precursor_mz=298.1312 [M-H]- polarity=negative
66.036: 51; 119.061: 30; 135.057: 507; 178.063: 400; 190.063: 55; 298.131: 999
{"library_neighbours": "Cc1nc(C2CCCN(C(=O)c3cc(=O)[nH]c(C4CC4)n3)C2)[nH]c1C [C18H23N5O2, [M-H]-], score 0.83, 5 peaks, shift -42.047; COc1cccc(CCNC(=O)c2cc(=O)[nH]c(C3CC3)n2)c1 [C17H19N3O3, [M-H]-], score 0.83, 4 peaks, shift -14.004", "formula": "C15H17N5O2", "precursor_ion": "C15H16N5O2-", "groups": "amide; pyrrolidine; imidazole; pyrimidine", "smiles": "O=C(c1cc(=O)[nH]c(C2CC2)n1)N1CCCC1c1ncc[nH]1", "instrument": "Bruker timsTOF Pro 2", "collision_energy": "stepped 20/40/60 eV", "ccs": "172.9"}
